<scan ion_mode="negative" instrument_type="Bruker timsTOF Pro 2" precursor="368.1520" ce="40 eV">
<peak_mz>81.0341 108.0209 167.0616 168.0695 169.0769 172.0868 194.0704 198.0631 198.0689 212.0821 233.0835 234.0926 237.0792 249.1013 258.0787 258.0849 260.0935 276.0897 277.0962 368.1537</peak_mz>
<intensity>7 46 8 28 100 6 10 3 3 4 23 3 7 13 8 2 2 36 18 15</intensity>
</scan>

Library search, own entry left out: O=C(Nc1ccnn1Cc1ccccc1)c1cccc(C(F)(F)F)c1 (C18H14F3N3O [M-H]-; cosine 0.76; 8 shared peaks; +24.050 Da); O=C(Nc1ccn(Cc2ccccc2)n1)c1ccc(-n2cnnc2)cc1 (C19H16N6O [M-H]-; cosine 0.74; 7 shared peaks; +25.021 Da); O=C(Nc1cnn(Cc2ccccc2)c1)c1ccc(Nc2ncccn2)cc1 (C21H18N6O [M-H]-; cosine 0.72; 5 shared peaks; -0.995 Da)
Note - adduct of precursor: [M-H]-
Neutral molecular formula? C22H19N5O
Formula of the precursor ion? C22H18N5O-
Resolved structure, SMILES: c1(Nc2ccc(C(=O)Nc3ccn(Cc4ccccc4)n3)cc2)ccncc1
